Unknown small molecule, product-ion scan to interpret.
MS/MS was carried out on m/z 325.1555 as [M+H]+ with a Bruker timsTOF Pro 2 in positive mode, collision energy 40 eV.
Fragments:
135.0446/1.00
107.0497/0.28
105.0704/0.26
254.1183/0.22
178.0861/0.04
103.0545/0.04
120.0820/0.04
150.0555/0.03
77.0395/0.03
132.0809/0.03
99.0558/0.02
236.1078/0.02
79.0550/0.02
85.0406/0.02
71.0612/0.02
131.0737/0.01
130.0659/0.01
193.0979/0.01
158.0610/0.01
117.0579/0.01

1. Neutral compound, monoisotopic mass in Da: 324.1474
2. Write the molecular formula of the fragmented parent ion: C19H21N2O3+
3. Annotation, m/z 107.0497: C7H7O+
4. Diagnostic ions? 77.0395 = phenyl
5. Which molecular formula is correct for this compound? C19H20N2O3
6. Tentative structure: Cc1ccccc1C1C(=O)NCCN1Cc1ccc(C(=O)O)cc1
